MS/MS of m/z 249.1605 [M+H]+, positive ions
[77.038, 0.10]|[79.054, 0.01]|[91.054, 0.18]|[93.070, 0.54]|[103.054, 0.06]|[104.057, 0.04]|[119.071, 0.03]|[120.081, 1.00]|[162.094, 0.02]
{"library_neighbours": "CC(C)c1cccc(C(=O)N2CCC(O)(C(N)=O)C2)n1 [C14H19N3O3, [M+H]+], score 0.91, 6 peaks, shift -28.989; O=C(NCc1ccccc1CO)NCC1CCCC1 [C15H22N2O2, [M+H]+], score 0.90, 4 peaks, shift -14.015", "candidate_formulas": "C7H20N8S (+0.2 ppm), C14H20N2O2 (+3.0 ppm), C13H25ClO2 (-4.4 ppm), C9H21ClN6 (+6.5 ppm), C7H17FN8O (+9.2 ppm); 7 CHNOPSFCl formulas within 10 ppm", "formula": "C14H20N2O2", "groups": "amide, tertiary amine, benzene ring, morpholine", "smiles": "CC(=O)NCc1ccc(CN2CCOCC2)cc1", "instrument": "Bruker timsTOF Pro 2", "collision_energy": "40 eV", "ccs": "174.5"}
